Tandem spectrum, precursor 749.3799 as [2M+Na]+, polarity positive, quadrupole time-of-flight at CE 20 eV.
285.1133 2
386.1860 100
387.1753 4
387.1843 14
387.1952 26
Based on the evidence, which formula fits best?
C19H26FN3O3
How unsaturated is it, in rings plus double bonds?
8
